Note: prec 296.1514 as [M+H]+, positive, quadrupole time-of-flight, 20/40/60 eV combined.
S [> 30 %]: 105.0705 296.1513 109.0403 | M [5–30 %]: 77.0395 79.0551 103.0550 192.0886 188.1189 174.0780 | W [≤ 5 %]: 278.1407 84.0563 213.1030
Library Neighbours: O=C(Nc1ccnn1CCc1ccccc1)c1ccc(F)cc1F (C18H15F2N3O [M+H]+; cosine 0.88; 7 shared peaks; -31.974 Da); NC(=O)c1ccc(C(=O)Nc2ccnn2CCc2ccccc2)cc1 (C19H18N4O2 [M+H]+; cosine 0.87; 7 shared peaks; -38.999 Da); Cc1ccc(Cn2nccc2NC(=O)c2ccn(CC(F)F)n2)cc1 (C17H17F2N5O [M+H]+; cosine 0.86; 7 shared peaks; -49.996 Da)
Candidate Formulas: C16H17N5O (+2.8 ppm), C12H22FNO6 (+3.4 ppm), C16H25NS2 (+4.3 ppm); 20 CHNOPSFCl formulas within 10 ppm
Formula: C16H17N5O
Groups: amide, benzene ring, pyrazole
Smiles: Cc1cc(C(=O)Nc2ccnn2CCc2ccccc2)[nH]n1
Name: 3-methyl-N-[1-(2-phenylethyl)-1H-pyrazol-5-yl]-1H-pyrazole-5-carboxamide
